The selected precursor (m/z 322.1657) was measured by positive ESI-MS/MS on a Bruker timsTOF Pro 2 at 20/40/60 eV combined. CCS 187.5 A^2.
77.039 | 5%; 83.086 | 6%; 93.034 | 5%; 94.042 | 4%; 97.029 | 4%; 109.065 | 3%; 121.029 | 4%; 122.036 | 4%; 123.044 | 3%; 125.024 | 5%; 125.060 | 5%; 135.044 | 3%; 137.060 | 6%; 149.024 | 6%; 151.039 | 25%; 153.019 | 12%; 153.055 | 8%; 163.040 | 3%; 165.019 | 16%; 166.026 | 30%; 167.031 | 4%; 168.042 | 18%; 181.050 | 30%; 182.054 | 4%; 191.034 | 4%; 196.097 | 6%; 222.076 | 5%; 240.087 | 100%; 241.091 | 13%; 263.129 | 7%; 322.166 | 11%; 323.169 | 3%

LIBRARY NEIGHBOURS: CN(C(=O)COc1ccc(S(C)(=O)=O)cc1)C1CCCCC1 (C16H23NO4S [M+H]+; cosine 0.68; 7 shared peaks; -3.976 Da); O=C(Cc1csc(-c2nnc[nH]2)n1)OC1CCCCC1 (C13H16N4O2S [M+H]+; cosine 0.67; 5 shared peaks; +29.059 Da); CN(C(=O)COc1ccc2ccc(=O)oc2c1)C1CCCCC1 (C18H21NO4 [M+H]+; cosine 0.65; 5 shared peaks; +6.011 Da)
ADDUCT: [M+H]+
FORMULA: C17H23NO5
RDBE: 7
SMILES: CNC(=O)COc1ccc(C(=O)OC2CCCCC2)cc1OC
